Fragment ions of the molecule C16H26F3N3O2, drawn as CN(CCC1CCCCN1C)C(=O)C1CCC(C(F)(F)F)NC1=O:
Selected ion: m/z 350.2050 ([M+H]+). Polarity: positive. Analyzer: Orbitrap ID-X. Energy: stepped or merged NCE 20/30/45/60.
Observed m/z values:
dominant, 30-100%: 126.1276 [C8H16N+], 157.1699 [C9H21N2+], 350.2047 [C16H27F3N3O2+]
intermediate, 5-30%: 44.0493 [C2H6N+], 58.0649 [C3H8N+], 67.0540 [C5H7+], 98.0962 [C6H12N+]
minor, 0-5%: 70.0648 [C4H8N+], 84.0805 [C5H10N+], 95.0853 [C7H11+]
